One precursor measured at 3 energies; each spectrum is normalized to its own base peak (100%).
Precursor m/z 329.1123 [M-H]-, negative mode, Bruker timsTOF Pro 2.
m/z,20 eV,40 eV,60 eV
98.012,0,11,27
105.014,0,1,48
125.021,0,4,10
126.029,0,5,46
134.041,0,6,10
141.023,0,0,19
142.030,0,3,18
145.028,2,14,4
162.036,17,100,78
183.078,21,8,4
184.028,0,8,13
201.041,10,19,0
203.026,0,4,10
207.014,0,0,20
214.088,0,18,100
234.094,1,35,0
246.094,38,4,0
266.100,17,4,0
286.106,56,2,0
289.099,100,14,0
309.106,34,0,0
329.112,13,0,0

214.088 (C13H12NO2-) becomes the base peak at high energy, while 289.099 (C15H14FN2O3-) holds that role at low energy.
fragments	309.106 C15H15F2N2O3-, 289.099 C15H14FN2O3-, 286.106 C14H15F3NO2-, 266.100 C14H14F2NO2-, 246.094 C14H13FNO2-, 234.094 C13H13FNO2-, 214.088 C13H12NO2-, 203.026 C10H4FN2O2-
formula	C15H17F3N2O3
smiles	NC(=O)CN(C(=O)c1ccc(F)c(C(F)F)c1)C1CCOCC1
name	2-{1-[3-(difluoromethyl)-4-fluorophenyl]-N-(oxan-4-yl)formamido}acetamide
